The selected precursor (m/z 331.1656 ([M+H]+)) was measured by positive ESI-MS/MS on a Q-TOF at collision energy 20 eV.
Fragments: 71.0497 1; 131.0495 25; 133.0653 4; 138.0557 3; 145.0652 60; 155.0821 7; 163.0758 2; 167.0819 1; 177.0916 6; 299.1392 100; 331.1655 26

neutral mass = 330.1580
precursor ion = C18H23N2O4+
fragments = 299.1392 C17H19N2O3+, 145.0652 C10H9O+, 131.0495 C9H7O+
neutral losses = CH4O (methanol) to 299.1392
formula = C18H22N2O4
rdbe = 9
groups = amide, methoxy, benzene ring
smiles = CCCc1cc(C(=O)NC2(COC)COc3ccccc3C2)no1
